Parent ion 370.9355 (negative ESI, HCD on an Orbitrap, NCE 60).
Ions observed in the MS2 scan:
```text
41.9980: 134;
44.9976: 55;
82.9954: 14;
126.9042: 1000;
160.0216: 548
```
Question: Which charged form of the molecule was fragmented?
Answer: [M-H]-
Question: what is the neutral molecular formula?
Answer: C12H9IN2O2S
Question: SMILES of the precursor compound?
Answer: O=C(NNC(=O)c1ccccc1I)c1cccs1
